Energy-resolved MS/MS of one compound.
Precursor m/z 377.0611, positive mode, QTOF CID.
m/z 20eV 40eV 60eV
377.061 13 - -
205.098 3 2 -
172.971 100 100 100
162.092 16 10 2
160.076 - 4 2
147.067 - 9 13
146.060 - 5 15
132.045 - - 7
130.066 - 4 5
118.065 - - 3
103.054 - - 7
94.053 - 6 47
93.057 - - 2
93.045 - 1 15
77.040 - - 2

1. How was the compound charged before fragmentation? [M+H]+
2. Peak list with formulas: 172.971 C5H6BrN2+, 162.092 C10H12NO+, 146.060 C9H8NO+, 94.053 C5H6N2+, 93.045 C5H5N2+
3. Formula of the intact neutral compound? C16H17BrN4O2
4. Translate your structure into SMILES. COc1ccc(C(NC(=O)Nc2ccncc2Br)C2CC2)cn1
5. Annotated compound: 1-(3-bromopyridin-4-yl)-3-[cyclopropyl(6-methoxypyridin-3-yl)methyl]urea
